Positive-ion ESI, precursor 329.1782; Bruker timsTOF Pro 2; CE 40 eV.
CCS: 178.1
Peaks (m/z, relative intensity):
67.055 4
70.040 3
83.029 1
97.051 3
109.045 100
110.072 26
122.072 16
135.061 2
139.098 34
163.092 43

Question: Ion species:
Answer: [M+H]+
Question: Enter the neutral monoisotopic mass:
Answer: 328.1699
Question: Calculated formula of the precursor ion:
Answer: C18H22FN4O+
Question: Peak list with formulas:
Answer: 163.092 C11H12F+, 139.098 C6H11N4+, 110.072 C5H8N3+, 109.045 C7H6F+, 67.055 C5H7+
Question: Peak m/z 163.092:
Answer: C11H12F+
Question: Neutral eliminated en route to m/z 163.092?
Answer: C7H10N4O
Question: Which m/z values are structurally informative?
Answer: 109.045 = fluorobenzyl
Question: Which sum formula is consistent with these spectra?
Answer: C18H21FN4O
Question: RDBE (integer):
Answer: 10
Question: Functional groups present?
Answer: amide, benzene ring, aryl fluoride
Question: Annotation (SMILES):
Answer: O=C(NCc1nncn1C1CC1)C1(c2cccc(F)c2)CCCC1
